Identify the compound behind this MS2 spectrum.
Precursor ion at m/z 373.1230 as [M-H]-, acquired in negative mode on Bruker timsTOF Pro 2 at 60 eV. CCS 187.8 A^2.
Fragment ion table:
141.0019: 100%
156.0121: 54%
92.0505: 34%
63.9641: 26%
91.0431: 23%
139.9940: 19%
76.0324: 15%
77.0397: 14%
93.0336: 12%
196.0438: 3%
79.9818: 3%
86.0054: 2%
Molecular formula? C19H22N2O4S. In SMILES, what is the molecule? CC(CNS(=O)(=O)c1ccc(C(=O)O)cc1)N1CCc2ccccc2C1.
